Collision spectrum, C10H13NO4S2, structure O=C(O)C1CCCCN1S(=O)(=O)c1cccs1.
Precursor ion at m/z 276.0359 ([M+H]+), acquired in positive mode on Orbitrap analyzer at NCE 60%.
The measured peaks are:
MAJOR, > 30 %: 146.9566 [C4H3O2S2+], 98.9896
MODERATE, 5–30 %: 84.0805 [C5H10N+], 82.9947 [C4H3S+], 70.9947, 55.0176 [C3H3O+], 44.9792
MINOR, ≤ 5 %: 90.9668, 73.0104, 56.0493 [C3H6N+], 55.0540 [C4H7+]
